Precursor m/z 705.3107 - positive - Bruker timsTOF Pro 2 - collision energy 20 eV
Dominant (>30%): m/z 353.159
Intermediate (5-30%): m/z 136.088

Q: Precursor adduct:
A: [2M+H]+
Q: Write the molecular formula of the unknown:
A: C17H19F3N4O
Q: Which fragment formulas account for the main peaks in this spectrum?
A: 353.159 C17H20F3N4O+
Q: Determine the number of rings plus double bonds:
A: 9
Q: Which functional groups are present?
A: amide, secondary amine, benzene ring, pyrazole, trifluoromethyl
Q: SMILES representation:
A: c1(CN(C)C(=O)C2NCCc3c2cnn3C)cccc(C(F)(F)F)c1
